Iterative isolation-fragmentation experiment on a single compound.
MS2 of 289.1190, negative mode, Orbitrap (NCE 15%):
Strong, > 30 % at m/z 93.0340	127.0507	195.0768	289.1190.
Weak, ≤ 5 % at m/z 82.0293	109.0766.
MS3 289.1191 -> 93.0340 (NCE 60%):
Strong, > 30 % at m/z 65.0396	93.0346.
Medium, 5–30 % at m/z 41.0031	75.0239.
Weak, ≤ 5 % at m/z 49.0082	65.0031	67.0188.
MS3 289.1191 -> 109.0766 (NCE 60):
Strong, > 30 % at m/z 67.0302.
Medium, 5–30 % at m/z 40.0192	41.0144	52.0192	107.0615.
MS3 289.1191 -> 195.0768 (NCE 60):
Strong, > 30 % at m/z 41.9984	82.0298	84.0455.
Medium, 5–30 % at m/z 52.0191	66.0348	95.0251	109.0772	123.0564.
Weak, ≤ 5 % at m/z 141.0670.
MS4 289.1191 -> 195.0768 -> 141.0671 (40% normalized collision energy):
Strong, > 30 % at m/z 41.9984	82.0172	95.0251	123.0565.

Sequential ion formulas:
C15H17N2O4- -(C9H12N2O3)-> C6H5O-
C15H17N2O4- -(C9H8O4)-> C6H9N2-
C15H17N2O4- -(C6H6O)-> C9H11N2O3- -(C3H2O)-> C6H9N2O2-
{"adduct": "[M-H]-", "formula": "C15H18N2O4", "smiles": "O=C1CCC(NC(=O)CCCOc2ccccc2)C(=O)N1"}
